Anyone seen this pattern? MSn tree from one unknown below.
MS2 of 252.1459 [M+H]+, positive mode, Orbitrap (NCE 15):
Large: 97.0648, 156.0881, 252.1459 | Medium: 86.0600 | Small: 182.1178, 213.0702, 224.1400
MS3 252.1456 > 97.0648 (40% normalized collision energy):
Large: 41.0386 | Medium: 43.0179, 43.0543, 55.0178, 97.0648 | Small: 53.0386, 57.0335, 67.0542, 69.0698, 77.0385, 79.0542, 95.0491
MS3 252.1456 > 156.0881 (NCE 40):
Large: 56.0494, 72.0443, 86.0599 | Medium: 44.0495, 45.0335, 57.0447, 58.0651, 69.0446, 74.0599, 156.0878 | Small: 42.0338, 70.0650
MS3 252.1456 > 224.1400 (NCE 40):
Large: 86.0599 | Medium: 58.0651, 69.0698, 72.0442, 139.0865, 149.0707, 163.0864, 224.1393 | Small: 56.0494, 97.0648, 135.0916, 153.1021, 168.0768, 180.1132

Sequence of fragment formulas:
C11H18N5O2+ -(C5H9N5O)-> C6H9O+
C11H18N5O2+ -(C6H8O)-> C5H10N5O+
C11H18N5O2+ -(N2)-> C11H18N3O2+
Q: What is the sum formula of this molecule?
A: C11H17N5O2
Q: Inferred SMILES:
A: c1(C2CN(C(=O)C3CC3(C)C)CCO2)nn[nH]n1
